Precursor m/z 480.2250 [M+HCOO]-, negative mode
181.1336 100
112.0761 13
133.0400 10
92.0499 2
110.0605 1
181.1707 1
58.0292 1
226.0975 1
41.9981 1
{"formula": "C24H29N5O3", "fragments": "112.0761 C6H10NO-", "groups": "amide, urea, benzene ring, piperidine", "name": "N3-(CYCLOPROPYLMETHYL)-N1-{4-[(PHENYLCARBAMOYL)AMINO]PHENYL}PIPERIDINE-1,3-DICARBOXAMIDE", "smiles": "O=C(Nc1ccccc1)Nc1ccc(NC(=O)N2CCCC(C(=O)NCC3CC3)C2)cc1", "instrument": "Orbitrap ID-X", "collision_energy": "60% (normalized)"}
